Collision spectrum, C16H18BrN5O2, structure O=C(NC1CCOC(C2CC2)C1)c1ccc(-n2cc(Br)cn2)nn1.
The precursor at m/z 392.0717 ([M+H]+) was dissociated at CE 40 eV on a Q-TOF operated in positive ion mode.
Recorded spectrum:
77.040: 0.14; 79.055: 0.47; 81.071: 0.13; 83.051: 0.04
91.055: 0.34; 105.071: 0.14; 107.086: 0.21; 171.951: 0.20
194.957: 0.03; 222.950: 0.10; 222.963: 0.16; 250.957: 1.00
267.986: 0.04; 268.968: 0.13; 293.999: 0.17; 305.999: 0.16
324.008: 0.09
Collision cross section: 188.8
